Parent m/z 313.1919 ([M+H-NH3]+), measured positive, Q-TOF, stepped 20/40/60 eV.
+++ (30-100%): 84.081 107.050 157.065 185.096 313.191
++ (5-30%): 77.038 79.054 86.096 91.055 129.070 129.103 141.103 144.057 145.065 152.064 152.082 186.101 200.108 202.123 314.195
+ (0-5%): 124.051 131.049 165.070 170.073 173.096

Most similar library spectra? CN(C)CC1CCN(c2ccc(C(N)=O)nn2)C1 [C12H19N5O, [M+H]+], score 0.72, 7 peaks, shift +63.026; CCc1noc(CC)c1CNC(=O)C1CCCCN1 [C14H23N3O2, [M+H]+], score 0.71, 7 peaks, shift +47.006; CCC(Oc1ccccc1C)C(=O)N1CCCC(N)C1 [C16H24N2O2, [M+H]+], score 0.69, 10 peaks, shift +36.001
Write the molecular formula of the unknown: C19H27N3O2
Q: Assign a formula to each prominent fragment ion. 185.096 C13H13O+; 107.050 C7H7O+; 84.081 C5H10N+
Functional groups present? amide, primary amine, secondary amine, benzene ring, piperidine
Identify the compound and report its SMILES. CC(NC1CC1)C(=O)N1CCC2(CC1)CC(N)c1ccccc1O2
Compound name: 1-{4-amino-3,4-dihydrospiro[1-benzopyran-2,4'-piperidin]-1'-yl}-2-(cyclopropylamino)propan-1-one
